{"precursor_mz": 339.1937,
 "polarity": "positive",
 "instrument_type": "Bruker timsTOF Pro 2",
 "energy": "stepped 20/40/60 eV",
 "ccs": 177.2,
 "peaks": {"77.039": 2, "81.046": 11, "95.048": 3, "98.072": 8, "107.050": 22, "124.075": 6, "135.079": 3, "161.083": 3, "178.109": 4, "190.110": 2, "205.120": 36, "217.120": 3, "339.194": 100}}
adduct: [M+H]+
neutral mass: 338.1855
diagnostic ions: 107.050 = hydroxybenzyl; 77.039 = phenyl
formula: C18H22N6O
rdbe: 11
smiles: Cc1cc(N)n(-c2cc(N(C)C(C)Cc3ccc(O)cc3)ncn2)n1
